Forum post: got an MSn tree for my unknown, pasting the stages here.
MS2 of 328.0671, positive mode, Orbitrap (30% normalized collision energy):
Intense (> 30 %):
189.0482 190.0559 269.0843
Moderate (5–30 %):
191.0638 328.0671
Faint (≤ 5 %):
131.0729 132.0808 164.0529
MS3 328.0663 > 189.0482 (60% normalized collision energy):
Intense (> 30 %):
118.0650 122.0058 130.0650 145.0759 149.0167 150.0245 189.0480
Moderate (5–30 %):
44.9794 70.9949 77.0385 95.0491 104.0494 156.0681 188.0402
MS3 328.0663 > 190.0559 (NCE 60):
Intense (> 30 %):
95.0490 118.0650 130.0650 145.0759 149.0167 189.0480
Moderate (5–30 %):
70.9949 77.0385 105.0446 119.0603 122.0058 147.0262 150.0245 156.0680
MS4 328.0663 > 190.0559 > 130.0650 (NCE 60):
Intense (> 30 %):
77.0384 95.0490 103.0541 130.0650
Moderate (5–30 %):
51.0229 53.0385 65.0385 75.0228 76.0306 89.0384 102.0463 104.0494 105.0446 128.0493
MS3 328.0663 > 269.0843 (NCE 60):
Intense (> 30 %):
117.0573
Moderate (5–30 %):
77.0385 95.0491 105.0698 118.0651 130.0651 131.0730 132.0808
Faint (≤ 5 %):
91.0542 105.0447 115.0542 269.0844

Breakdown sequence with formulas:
C17H15ClN3S+ -(C7H6ClN)-> C10H9N2S+
C17H15ClN3S+ -(C7H5ClN)-> C10H10N2S+
C17H15ClN3S+ -(CHNS)-> C16H14ClN2+
Fragmented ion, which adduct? [M+H]+
Anyone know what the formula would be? C17H14ClN3S
Write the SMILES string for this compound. Cc1csc(=NN=Cc2ccccc2Cl)n1-c1ccccc1
